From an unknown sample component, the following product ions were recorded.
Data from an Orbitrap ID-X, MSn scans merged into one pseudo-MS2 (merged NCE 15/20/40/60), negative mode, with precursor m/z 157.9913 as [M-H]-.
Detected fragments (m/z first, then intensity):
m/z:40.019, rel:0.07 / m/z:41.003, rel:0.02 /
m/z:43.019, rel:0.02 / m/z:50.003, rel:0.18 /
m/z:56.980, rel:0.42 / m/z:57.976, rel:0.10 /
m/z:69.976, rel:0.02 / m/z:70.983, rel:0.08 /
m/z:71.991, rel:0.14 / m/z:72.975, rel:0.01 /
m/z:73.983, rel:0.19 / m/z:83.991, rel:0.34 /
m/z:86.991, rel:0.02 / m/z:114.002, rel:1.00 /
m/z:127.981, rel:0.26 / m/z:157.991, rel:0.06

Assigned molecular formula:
C5H5NO3S
Write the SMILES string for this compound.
O=C(O)c1csc(CO)n1
